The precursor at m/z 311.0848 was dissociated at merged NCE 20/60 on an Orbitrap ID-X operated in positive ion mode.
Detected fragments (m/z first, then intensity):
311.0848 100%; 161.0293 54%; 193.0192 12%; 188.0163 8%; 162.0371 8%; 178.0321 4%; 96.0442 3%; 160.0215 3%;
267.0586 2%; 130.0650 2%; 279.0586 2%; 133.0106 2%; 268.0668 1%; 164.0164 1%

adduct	[M+H]+
formula	C17H14N2O2S
smiles	COc1ccc(NC(=O)c2ccc(-c3ccsc3)nc2)cc1
name	N-(4-METHOXYPHENYL)-6-(THIOPHEN-3-YL)PYRIDINE-3-CARBOXAMIDE
